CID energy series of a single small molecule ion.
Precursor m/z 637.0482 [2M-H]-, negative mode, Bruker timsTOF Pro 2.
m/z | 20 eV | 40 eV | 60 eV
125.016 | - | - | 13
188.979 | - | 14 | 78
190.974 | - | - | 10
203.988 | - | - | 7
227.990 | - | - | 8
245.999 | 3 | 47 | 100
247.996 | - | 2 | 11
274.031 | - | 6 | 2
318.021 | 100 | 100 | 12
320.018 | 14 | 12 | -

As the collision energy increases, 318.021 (C12H13ClNO5S-) gives way to 245.999 (C9H9ClNO3S-) as the dominant ion.
What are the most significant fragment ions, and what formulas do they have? 318.021 C12H13ClNO5S-; 245.999 C9H9ClNO3S-; 188.979 C7H6ClO2S-; 125.016 C7H6Cl-. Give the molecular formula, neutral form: C12H14ClNO5S. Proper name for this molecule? 3-chloro-5-{[2-(hydroxymethyl)azetidin-1-yl]sulfonyl}-4-methylbenzoic acid. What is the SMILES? Cc1c(Cl)cc(C(=O)O)cc1S(=O)(=O)N1CCC1CO.
